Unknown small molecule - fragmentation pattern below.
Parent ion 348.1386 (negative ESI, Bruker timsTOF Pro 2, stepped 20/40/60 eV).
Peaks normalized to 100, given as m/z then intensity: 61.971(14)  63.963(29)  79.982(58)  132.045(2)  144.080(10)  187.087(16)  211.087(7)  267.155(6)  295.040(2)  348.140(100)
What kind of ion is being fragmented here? [M-H]-
Molecular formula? C17H23N3O3S
What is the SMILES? Cc1ccc2[nH]c(C(=O)N3CCCCC3CS(N)(=O)=O)cc2c1C
